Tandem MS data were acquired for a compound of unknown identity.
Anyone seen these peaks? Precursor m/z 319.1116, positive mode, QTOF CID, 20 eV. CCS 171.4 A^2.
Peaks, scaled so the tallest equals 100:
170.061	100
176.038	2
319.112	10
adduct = [M+H]+
formula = C16H18N2O3S
smiles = CS(=O)(=O)C1CCN(C(=O)c2c[nH]cc2-c2ccccc2)C1
